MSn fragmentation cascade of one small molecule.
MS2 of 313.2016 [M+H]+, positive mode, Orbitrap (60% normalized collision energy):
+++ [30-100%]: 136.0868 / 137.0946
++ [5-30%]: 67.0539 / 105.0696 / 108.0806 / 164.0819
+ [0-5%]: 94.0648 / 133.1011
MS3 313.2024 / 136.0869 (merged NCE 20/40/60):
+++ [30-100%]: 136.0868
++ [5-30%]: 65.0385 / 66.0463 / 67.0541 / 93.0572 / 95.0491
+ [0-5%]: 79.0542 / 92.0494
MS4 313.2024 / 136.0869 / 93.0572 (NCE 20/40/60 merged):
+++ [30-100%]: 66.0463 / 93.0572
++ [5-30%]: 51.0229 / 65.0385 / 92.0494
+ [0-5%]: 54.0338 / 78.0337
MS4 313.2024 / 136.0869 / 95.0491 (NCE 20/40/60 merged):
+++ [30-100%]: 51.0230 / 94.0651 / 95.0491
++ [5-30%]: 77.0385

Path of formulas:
C18H25N4O+, minus C11H15NO gives C7H10N3+, minus CH3N2 gives C6H7N+
Formula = C18H24N4O
Smiles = CCc1ccc(CCNC(=O)C2CCCc3nnn(C)c32)cc1
